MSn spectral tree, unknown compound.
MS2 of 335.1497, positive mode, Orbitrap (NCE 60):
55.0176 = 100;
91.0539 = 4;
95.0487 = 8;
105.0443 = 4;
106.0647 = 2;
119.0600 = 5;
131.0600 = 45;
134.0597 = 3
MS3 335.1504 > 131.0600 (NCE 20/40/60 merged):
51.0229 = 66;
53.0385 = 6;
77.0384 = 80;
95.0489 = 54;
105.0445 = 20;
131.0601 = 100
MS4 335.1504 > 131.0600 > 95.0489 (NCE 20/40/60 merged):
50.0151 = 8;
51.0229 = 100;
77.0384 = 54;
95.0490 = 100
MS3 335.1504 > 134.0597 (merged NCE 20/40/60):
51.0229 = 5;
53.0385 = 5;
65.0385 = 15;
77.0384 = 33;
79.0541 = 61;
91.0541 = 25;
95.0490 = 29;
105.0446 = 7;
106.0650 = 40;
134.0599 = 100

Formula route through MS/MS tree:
C19H19N4O2+ -(C11H12N2O2)-> C8H7N2+
C19H19N4O2+ -(C11H11N3O)-> C8H8NO+
Question: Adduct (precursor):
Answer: [M+H]+
Question: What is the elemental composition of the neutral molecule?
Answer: C19H18N4O2
Question: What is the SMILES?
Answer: Cc1ccccc1NC(=O)N1CC(c2nc(-c3ccccc3)no2)C1
